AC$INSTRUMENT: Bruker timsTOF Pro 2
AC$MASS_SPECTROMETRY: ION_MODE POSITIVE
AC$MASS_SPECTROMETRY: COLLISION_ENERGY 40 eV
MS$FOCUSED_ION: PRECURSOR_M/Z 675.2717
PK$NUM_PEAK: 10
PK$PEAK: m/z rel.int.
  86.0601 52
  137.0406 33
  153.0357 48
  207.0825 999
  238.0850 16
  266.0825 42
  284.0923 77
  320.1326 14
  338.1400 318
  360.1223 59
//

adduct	[2M+H]+
formula	C17H20FNO5
fragments	338.1400 C17H21FNO5+, 284.0923 C13H15FNO5+, 266.0825 C13H13FNO4+, 86.0601 C4H8NO+
rdbe	8
smiles	O=C(O)C1COCCN1C(=O)c1ccc(F)c(COCC2CC2)c1
